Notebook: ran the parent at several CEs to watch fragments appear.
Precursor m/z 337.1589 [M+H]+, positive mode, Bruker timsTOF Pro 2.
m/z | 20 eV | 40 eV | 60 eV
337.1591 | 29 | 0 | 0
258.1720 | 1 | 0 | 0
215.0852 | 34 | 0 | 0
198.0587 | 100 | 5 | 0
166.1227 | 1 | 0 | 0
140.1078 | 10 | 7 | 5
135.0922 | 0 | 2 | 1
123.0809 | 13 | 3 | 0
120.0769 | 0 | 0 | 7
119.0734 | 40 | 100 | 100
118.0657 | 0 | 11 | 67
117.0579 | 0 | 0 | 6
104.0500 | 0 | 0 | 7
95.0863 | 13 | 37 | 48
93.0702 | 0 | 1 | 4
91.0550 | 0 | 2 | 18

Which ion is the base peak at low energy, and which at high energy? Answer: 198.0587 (C9H12NO2S+) and 119.0734 (C8H9N+), respectively.
Formula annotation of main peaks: 198.0587 C9H12NO2S+; 123.0809 C8H11O+; 119.0734 C8H9N+; 118.0657 C8H8N+; 95.0863 C7H11+; 91.0550 C7H7+. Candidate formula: C17H24N2O3S. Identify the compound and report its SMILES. CC(NC(=O)C1CC2CCC1C2)c1ccccc1NS(C)(=O)=O. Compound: N-[1-(2-methanesulfonamidophenyl)ethyl]bicyclo[2.2.1]heptane-2-carboxamide.
